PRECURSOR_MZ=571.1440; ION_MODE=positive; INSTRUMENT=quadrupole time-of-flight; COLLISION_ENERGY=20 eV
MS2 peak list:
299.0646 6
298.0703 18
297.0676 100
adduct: [2M+Na]+
formula: C14H14N2O2S
